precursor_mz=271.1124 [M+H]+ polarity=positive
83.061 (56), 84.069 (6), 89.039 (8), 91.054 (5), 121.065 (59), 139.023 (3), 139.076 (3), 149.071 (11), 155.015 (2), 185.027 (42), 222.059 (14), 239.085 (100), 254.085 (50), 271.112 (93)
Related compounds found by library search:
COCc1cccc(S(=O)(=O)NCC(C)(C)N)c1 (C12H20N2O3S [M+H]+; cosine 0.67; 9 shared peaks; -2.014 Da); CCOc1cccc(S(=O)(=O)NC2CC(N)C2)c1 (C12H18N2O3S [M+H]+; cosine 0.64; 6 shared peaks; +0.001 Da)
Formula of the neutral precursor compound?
C12H18N2O3S
Annotate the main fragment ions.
254.085 C12H16NO3S+; 239.085 C11H15N2O2S+; 222.059 C11H12NO2S+; 185.027 C8H9O3S+; 121.065 C8H9O+; 89.039 C7H5+; 84.069 C4H8N2+; 83.061 C4H7N2+
Which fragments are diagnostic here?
91.054 = benzyl/tropylium
In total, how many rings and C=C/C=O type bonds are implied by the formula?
5
Deduced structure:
C1(N)CCN(S(=O)(=O)c2cccc(COC)c2)C1
MS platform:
Bruker timsTOF Pro 2
Energy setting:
20 eV
CCS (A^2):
166.5
